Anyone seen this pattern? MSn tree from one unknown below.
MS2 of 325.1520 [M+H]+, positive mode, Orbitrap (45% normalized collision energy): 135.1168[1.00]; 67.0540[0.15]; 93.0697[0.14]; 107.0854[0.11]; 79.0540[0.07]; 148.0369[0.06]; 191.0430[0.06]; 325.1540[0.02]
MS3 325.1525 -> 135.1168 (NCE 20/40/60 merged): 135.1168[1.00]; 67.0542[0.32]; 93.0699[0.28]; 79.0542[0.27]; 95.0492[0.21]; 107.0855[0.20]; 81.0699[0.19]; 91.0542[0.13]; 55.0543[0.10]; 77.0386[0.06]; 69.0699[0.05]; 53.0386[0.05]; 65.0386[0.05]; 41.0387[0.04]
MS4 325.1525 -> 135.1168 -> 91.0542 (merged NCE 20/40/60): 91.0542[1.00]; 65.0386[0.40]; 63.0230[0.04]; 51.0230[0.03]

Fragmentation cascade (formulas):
C17H20F3N2O+ -(C7H5F3N2O)-> C10H15+ -(C3H8)-> C7H7+
1. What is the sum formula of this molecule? C17H19F3N2O
2. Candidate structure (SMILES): c1(F)c(NC(=O)NC23CC4CC(CC(C4)C2)C3)ccc(F)c1F
